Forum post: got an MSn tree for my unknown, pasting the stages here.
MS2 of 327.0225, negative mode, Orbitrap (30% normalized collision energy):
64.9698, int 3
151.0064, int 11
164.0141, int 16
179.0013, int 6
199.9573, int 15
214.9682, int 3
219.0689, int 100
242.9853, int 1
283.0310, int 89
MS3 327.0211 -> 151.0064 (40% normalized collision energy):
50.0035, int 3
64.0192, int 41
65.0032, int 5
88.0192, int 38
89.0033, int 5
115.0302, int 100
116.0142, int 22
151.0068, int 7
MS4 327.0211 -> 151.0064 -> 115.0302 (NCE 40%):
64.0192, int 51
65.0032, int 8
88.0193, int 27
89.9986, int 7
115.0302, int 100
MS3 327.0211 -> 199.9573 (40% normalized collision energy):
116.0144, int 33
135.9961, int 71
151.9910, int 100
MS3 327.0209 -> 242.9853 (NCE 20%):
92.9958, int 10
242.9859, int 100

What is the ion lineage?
C13H12ClN2O4S- -(C6H9NO2)-> C7H3ClNO2S-
Precursor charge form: [M-H]-. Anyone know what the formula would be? C13H13ClN2O4S. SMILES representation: CC1CN(S(=O)(=O)c2ccc(C#N)c(Cl)c2)CC1C(=O)O.
